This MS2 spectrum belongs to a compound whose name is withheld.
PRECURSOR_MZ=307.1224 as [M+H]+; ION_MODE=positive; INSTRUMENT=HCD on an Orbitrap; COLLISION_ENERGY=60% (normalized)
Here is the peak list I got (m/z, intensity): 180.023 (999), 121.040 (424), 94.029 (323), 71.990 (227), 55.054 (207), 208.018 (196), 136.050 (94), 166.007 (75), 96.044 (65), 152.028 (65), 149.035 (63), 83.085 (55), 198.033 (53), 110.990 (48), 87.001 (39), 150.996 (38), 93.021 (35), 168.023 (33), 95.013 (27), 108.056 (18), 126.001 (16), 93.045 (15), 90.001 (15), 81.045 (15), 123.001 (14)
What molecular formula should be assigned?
C14H18N4O2S
Key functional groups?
amide; thioether; furan
Give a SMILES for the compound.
NC(=O)CSc1nnc(-c2ccco2)n1C1CCCCC1
